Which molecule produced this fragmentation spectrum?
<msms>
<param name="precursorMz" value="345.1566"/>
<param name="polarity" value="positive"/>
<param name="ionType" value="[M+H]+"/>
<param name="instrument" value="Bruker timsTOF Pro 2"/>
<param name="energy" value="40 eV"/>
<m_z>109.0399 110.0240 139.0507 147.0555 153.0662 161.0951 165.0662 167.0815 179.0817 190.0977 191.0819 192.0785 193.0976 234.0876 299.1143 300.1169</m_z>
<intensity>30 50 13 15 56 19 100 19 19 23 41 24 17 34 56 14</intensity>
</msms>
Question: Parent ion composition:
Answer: C17H21N4O4+
Question: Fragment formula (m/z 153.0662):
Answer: C7H9N2O2+
Question: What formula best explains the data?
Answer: C17H20N4O4
Question: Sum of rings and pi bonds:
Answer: 10
Question: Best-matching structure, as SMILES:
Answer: CCOC(=O)c1ccc(N2CCN(C(=O)c3cc(C)on3)CC2)nc1
